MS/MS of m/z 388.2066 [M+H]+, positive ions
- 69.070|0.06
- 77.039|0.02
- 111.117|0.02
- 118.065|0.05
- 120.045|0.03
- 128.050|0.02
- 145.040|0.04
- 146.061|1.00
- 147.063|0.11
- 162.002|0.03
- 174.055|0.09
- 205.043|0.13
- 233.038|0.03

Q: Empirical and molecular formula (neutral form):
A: C21H29N3O2S
Q: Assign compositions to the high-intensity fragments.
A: 205.043 C10H9N2OS+, 118.065 C8H8N+, 69.070 C5H9+
Q: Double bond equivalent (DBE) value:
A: 9
Q: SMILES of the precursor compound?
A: CCn1c(SC(C)C(=O)NC2CCCC(C)C2C)nc2ccccc2c1=O
Q: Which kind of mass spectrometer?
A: Bruker timsTOF Pro 2
Q: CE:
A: 60 eV
Q: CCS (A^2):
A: 199.3
